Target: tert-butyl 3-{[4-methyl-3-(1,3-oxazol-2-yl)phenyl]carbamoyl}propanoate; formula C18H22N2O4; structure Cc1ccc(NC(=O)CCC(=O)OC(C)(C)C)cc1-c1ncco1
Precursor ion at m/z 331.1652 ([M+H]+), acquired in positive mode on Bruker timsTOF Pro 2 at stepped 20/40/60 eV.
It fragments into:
30-100%: m/z 175.086 [C10H11N2O+], 174.075, 130.065 [C9H8N+]
5-30%: m/z 257.094 [C14H13N2O3+]
